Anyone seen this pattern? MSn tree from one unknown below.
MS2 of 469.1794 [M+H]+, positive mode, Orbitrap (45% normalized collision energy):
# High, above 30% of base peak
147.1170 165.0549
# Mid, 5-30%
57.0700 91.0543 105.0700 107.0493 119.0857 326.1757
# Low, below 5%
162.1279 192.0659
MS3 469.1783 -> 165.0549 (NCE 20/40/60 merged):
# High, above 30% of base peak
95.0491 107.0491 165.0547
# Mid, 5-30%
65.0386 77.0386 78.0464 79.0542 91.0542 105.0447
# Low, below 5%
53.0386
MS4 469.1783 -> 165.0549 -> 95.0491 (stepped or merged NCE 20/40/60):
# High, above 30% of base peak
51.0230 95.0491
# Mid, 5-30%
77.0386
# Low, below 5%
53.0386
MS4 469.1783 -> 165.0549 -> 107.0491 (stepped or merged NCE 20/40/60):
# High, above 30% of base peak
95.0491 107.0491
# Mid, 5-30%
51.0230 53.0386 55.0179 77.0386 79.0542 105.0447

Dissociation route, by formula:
C25H29N2O5S+ -(C16H20N2O2S)-> C9H9O3+ -(C3H2O2)-> C6H7O+
C25H29N2O5S+ -(C16H20N2O2S)-> C9H9O3+ -(C2H2O2)-> C7H7O+
Which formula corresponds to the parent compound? C25H28N2O5S
Putative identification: Evatanepag
Suggested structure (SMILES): CC(C)(C)c1ccc(CN(Cc2cccc(OCC(=O)O)c2)S(=O)(=O)c2cccnc2)cc1
